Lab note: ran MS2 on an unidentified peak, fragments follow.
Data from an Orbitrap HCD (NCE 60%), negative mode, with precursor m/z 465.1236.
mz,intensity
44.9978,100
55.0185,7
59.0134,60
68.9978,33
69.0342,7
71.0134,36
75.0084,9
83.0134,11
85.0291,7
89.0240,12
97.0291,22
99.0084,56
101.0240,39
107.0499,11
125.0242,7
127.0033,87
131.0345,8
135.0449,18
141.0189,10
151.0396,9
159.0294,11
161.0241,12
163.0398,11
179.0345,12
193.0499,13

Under [M+HCOO]-, neutral M equals 465.1236 - 44.9982 = 420.1254 Da.
Only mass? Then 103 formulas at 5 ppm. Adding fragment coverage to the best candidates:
C14H16N10O6 -0.1 ppm, 100%
C23H26Cl2O3 -1.2 ppm, 100%
C17H24O12 -3.3 ppm, 100%
Coverage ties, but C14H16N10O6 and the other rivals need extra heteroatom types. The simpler C17H24O12 is right (-3.3 ppm; RDBE 6).
Working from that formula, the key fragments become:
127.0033 C5H3O4-, loss of C13H22O10
101.0240 C4H5O3-, loss of C14H20O11
99.0084 C4H3O3-, loss of C14H22O11
59.0134 C2H3O2-, loss of C16H22O12; acetate or sugar cross-ring ion
44.9978 CHO2-, loss of C17H24O12
Structural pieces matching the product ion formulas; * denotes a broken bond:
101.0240 *OC=C(*)C(=O)OC
99.0084 *OC=C(*)C(=O)OC
59.0134 *C(=O)OC
Verdict: Sesamoside, formula C17H24O12, SMILES COC(=O)C1=COC(OC2OC(CO)C(O)C(O)C2O)C2C3(C)OC3C(O)C12O.
The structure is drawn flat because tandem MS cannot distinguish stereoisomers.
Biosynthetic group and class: Terpenoids; Monoterpenoids
Has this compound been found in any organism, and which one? Sesamum angolense, Phlomoides tuberosa, Phlomoides rotata, Phlomoides younghushandii and others
